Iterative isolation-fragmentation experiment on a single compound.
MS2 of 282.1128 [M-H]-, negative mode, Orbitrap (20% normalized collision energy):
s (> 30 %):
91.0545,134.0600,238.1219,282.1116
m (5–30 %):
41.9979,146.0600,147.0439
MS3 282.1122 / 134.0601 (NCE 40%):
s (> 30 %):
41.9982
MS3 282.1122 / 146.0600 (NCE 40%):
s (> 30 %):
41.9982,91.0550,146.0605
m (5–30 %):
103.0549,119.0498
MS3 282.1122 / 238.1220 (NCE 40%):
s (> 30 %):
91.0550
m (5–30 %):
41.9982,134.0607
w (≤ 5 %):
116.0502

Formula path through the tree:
C17H16NO3-, minus C9H8O2 gives C8H8NO-
C17H16NO3-, minus C8H8O2 gives C9H8NO-
C17H16NO3-, minus CO2 gives C16H16NO-
Formula: C17H17NO3
Smiles: Cc1ccc(C(=O)NC(Cc2ccccc2)C(=O)O)cc1
Name: p-toluic-acid L-phenylalanine
